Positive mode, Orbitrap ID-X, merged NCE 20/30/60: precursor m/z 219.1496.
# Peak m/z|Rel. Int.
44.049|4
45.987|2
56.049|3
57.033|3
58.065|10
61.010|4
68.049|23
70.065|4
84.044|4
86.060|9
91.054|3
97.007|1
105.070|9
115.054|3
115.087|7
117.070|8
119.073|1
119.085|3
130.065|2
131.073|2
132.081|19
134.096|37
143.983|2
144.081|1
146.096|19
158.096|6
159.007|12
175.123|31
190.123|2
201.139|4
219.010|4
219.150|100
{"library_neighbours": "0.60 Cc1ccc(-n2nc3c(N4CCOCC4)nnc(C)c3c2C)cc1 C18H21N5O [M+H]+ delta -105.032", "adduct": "[M+H]+", "neutral_mass": "218.1419", "formula": "C13H18N2O", "fragments": "175.123 C11H15N2+; 134.096 C9H12N+; 68.049 C4H6N+", "smiles": "c1ccc2c(c1)CN(C1CNCC1O)CC2"}
